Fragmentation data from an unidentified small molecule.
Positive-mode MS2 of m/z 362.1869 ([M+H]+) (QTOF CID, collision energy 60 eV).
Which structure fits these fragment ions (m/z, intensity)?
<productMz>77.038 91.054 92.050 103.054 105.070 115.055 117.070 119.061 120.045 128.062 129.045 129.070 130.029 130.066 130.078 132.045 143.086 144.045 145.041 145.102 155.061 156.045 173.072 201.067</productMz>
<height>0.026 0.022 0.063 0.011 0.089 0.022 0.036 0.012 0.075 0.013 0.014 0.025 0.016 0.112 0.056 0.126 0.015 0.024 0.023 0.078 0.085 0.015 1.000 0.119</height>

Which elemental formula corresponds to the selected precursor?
C22H24N3O2+
What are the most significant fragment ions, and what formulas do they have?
201.067 C11H9N2O2+; 173.072 C10H9N2O+; 130.066 C9H8N+
Which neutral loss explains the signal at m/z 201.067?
C11H15N
Predicted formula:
C22H23N3O2
How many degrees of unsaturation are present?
13
Structure, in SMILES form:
Cc1ccc(C2CCCN2C(=O)CCc2nc3ccccc3c(=O)[nH]2)cc1
